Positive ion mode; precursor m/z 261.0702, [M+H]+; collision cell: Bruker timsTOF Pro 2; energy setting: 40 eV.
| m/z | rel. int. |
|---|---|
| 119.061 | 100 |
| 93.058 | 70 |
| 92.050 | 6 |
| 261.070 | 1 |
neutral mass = 260.0619
precursor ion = C13H13N2O2S+
fragments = 119.061 C7H7N2+, 93.058 C6H7N+, 92.050 C6H6N+
formula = C13H12N2O2S
rdbe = 9
groups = aniline nitrogen, sulfonamide, benzene ring, pyridine
smiles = O=S(=O)(c1ccccc1)N1CCc2cnccc21
name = 1-(benzenesulfonyl)-1H,2H,3H-pyrrolo[3,2-c]pyridine
